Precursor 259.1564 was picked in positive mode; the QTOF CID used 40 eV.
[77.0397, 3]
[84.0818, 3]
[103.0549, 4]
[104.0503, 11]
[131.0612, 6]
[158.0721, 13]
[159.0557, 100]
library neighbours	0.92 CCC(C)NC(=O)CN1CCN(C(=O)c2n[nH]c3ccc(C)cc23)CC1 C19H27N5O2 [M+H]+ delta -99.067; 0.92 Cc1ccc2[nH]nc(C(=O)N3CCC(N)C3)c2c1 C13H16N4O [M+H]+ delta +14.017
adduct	[M+H]+
neutral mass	258.1481
formula	C14H18N4O
fragments	159.0557 C9H7N2O+, 158.0721 C9H8N3+, 131.0612 C8H7N2+
smiles	Cc1ccc2[nH]nc(C(=O)NC(CN)C3CC3)c2c1
name	N-(2-amino-1-cyclopropylethyl)-5-methyl-1H-indazole-3-carboxamide
